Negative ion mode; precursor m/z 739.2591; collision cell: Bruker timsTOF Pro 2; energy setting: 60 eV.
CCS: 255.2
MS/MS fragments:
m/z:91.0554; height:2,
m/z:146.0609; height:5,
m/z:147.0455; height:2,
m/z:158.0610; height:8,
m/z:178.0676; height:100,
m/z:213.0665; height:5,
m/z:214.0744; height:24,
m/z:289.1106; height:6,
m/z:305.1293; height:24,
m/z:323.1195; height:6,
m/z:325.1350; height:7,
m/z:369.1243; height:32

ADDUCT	[2M-H]-
FORMULA	C20H19FN2O4
FRAGMENTS	305.1293 C19H17N2O2-; 213.0665 C12H9N2O2-; 178.0676 C10H9FNO-; 158.0610 C10H8NO-; 146.0609 C9H8NO-
SMILES	O=C(NC(Cc1ccccc1)C(=O)O)c1cc(N2CCCC2=O)ccc1F
